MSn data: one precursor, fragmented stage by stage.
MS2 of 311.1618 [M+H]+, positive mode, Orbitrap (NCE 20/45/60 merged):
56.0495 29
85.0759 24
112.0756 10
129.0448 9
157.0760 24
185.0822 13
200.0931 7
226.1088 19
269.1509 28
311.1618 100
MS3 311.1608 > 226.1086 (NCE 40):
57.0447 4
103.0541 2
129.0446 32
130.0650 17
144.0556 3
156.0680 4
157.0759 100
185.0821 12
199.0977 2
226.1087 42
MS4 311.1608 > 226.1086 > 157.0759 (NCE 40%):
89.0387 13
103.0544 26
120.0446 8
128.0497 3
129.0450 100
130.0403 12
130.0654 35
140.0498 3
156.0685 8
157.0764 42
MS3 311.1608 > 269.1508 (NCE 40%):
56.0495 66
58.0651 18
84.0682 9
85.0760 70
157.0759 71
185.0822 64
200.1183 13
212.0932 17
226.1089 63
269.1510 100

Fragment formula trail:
C16H19N6O+ -(C4H7NO)-> C12H12N5+
C16H19N6O+ -(C2H2O)-> C14H17N6+
Q: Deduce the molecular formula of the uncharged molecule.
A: C16H18N6O
Q: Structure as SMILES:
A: CC(=O)N1CCN(c2nn3c(C)nnc3c3ccccc23)CC1
Q: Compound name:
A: 1-(4-{3-methyl-[1,2,4]triazolo[3,4-a]phthalazin-6-yl}piperazin-1-yl)ethan-1-one
